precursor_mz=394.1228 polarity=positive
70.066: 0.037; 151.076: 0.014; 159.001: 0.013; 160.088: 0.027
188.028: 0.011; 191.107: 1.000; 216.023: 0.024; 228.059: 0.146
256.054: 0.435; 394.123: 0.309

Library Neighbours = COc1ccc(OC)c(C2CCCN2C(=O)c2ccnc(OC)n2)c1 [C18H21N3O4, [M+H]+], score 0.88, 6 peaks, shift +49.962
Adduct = [M+H]+
Candidate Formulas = C12H19F4N3O7 (-1.0 ppm), C20H21ClFNO4 (+3.1 ppm), C13H20FN5O6S (+9.4 ppm); 147 CHNOPSFCl formulas within 10 ppm
Formula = C20H21ClFNO4
Smiles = COc1ccc(C2CCCN2C(=O)COc2ccc(F)cc2Cl)cc1OC
Name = 2-(2-chloro-4-fluorophenoxy)-1-[2-(3,4-dimethoxyphenyl)pyrrolidin-1-yl]ethan-1-one
Instrument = Bruker timsTOF Pro 2
Collision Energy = 20 eV
Ccs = 189.1
